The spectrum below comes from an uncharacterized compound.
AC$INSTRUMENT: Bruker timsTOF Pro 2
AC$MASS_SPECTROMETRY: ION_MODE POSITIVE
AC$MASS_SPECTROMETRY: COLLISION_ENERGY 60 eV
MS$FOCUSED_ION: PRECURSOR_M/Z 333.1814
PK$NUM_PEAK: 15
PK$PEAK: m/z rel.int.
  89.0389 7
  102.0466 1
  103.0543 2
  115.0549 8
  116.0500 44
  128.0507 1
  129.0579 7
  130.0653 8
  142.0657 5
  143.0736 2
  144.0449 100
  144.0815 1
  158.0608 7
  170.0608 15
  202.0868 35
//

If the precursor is [M+H]+, then M = 333.1814 - 1.0073 = 332.1741 Da.
formula_candidates=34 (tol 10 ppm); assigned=C18H24N2O4; error=+1.6 ppm; rdbe=8
Major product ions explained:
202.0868 C12H12NO2+, loss of C6H13NO2
170.0608 C11H8NO+, loss of C7H17NO3
158.0608 C10H8NO+, loss of C8H17NO3
144.0449 C9H6NO+, loss of C9H19NO3
130.0653 C9H8N+, loss of C9H17NO4; indolylmethyl (quinolinium)
116.0500 C8H6N+, loss of C10H19NO4
115.0549 C9H7+, loss of C9H18N2O4
Hence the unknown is COCCn1cc(C(=O)N2CCOC(COC)C2)c2ccccc21, corresponding to C18H24N2O4.
